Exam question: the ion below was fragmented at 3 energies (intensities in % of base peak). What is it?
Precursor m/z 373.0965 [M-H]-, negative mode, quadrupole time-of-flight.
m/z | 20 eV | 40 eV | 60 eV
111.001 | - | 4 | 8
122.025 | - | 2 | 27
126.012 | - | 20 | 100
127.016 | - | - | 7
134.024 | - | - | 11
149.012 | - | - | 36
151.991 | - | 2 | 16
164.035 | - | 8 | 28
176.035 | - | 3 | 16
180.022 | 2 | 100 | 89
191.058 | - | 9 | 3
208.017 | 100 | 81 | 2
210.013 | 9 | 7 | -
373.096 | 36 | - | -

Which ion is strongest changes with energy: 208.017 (C10H7ClNO2-) at the low end, 126.012 (C6H5ClN-) at the high end.
fragments	208.017 C10H7ClNO2-, 180.022 C9H7ClNO-, 176.035 C9H6NO3-, 164.035 C8H6NO3-, 151.991 C7H3ClNO-, 134.024 C7H4NO2-, 126.012 C6H5ClN-
formula	C19H19ClN2O4
smiles	c1(Cl)ccc(NC(=O)C2CC(=O)N(c3ccc(OC)cc3OC)C2)cc1
name	N-(4-chlorophenyl)-1-(2,4-dimethoxyphenyl)-5-oxopyrrolidine-3-carboxamide
